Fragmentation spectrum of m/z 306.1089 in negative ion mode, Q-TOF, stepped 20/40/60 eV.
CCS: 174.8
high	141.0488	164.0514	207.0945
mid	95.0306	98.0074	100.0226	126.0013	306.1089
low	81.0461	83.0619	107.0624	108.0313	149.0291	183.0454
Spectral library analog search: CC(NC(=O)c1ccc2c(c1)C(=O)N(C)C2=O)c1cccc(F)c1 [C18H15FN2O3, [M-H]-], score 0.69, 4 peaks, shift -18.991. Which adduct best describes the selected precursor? [M-H]-. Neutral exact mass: 307.1155. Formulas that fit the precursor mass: C14H17N3O5 (-2.1 ppm), C15H18FN3OS (+2.3 ppm), C14H23ClFNOS (-3.6 ppm), C7H14F5N7O (-5.9 ppm); 37 CHNOPSFCl formulas within 10 ppm. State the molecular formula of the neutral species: C15H18FN3OS. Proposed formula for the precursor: C15H17FN3OS-. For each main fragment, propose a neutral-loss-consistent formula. 207.0945 C11H12FN2O-; 164.0514 C9H7FNO-; 141.0488 C6H9N2S-; 100.0226 C4H6NS-; 98.0074 C4H4NS-. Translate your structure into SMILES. c1cc(C(C)NC(=O)NC(C)c2cnc(C)s2)ccc1F.
